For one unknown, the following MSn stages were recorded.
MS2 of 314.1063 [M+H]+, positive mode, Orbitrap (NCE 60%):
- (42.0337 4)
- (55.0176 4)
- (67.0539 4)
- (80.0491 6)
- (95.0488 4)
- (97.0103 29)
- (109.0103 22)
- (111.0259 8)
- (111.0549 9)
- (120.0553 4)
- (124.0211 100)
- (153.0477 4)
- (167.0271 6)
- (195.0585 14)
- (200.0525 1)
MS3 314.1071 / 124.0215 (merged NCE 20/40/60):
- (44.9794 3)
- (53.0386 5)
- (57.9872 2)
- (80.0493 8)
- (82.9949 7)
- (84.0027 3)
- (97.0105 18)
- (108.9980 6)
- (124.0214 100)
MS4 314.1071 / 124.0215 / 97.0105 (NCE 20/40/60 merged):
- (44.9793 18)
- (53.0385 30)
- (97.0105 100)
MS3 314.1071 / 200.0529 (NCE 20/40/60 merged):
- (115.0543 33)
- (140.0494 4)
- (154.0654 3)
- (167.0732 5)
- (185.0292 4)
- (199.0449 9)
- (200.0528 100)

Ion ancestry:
C15H16N5OS+, minus C9H10N4O gives C6H6NS+, minus CHN gives C5H5S+
Identify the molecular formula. C15H15N5OS. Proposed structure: CC(=NNC(=O)CCn1nnc2ccccc21)c1cccs1. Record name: 3-(1H-1,2,3-benzotriazol-1-yl)-N'-[1-(2-thienyl)ethylidene]propanohydrazide.
